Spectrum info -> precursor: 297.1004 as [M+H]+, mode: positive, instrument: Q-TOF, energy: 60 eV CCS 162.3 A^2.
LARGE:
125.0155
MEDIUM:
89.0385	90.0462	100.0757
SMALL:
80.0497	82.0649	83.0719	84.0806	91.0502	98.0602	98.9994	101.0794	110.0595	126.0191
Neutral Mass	296.0928
Precursor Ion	C14H18ClN2O3+
Fragments	125.0155 C7H6Cl+; 100.0757 C5H10NO+; 89.0385 C7H5+
Formula	C14H17ClN2O3
Rdbe	7
Groups	amide; alcohol; benzene ring; piperidine; aryl chloride
Smiles	NC(=O)C1(O)CCCN(C(=O)Cc2ccccc2Cl)C1
Name	1-[2-(2-chlorophenyl)acetyl]-3-hydroxypiperidine-3-carboxamide
